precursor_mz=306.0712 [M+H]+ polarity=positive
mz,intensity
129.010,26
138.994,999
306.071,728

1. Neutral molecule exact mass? 305.0641
2. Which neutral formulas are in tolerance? C8H12ClN7O4 (0.0 ppm), C16H16ClNOS (-0.6 ppm), C7H20N3O4PS2 (+2.1 ppm), C9H7F4N7O (-2.9 ppm); 25 CHNOPSFCl formulas within 5 ppm
3. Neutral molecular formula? C16H16ClNOS
4. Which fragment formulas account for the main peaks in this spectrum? 138.994 C7H4ClO+
5. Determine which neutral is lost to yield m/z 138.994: C9H13NS
6. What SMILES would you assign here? c1cscc1C1CCN(C(=O)c2ccccc2Cl)CC1
7. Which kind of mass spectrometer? Orbitrap ID-X
8. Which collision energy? stepped or merged NCE 20/30/60
